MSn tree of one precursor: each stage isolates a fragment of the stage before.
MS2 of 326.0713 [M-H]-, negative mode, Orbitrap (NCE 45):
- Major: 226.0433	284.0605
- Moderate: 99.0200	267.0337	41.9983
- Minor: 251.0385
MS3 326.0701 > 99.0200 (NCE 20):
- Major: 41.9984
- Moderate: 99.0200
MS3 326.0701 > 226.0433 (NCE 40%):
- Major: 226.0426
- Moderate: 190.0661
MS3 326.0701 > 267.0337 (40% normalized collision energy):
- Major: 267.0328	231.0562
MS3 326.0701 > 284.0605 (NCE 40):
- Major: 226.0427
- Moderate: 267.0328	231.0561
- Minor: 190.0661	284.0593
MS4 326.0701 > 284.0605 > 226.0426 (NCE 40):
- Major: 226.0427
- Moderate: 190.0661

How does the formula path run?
C17H13ClN3O2- -(C14H10ClN)-> C3H3N2O2-
C17H13ClN3O2- -(C3H4N2O2)-> C14H9ClN-
C17H13ClN3O2- -(C2H5NO)-> C15H8ClN2O-
C17H13ClN3O2- -(C2H2O)-> C15H11ClN3O- -(CH2N2O)-> C14H9ClN-
{"formula": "C17H14ClN3O2", "name": "N'-acetyl-5-chloro-3-phenyl-1H-indole-2-carbohydrazide", "smiles": "c1(Cl)ccc2[nH]c(C(=O)NNC(C)=O)c(-c3ccccc3)c2c1"}
